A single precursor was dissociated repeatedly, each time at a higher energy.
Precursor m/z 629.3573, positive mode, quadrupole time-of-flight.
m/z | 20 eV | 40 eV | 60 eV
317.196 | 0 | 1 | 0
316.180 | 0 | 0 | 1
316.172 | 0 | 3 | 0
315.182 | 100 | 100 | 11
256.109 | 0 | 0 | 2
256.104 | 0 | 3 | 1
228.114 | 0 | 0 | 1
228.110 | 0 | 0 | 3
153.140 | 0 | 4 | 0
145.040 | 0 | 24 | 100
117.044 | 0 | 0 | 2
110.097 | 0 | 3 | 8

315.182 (C17H23N4O2+) dominates at low energy and 145.040 (C8H5N2O+) at high energy.
Adduct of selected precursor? [2M+H]+. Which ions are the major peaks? 315.182 C17H23N4O2+, 145.040 C8H5N2O+. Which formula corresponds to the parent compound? C17H22N4O2. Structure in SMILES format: CCCNC(=O)C1CCN(C(=O)c2cccc3[nH]ncc23)CC1.
